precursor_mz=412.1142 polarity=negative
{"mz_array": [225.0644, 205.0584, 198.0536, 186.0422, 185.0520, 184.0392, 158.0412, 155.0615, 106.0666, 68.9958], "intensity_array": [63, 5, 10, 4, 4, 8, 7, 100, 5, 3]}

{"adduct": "[M-H]-", "candidate_formulas": "C10H25F2N5O6S2 (+0.1 ppm), C19H14F3N7O (+0.7 ppm), C20H19N3O7 (-2.0 ppm), C20H28ClNO2S2 (-8.5 ppm); 184 CHNOPSFCl formulas within 10 ppm", "formula": "C19H14F3N7O", "fragments": "225.0644 C11H8F3N2-; 205.0584 C11H7F2N2-; 186.0422 C8H4N5O-; 185.0520 C11H6FN2-; 155.0615 C10H7N2-", "smiles": "Cc1ccccc1-n1ncc(C(=O)Nc2ccc(-n3nccn3)nc2)c1C(F)(F)F", "instrument": "Bruker timsTOF Pro 2", "collision_energy": "40 eV", "ccs": "198.9"}
